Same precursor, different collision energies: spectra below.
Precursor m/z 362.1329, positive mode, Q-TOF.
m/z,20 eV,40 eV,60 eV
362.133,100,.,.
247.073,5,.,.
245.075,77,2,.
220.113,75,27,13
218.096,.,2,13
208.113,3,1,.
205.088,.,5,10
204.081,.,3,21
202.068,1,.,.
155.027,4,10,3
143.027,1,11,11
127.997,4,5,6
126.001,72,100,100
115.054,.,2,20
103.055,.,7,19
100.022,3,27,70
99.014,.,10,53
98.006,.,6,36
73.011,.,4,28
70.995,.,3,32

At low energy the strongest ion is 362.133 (C21H20N3OS+), but at high energy 126.001 (C5H4NOS+) outgrows it.
- Which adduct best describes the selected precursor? [M+H]+
- Note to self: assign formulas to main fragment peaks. 245.075 C13H13N2OS+; 220.113 C16H14N+; 218.096 C16H12N+; 204.081 C15H10N+; 143.027 C5H7N2OS+; 126.001 C5H4NOS+; 115.054 C9H7+; 103.055 C8H7+
- Anyone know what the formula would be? C21H19N3OS
- Structure, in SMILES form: Cc1ncsc1C(=O)NCC(c1ccccc1)c1c[nH]c2ccccc12
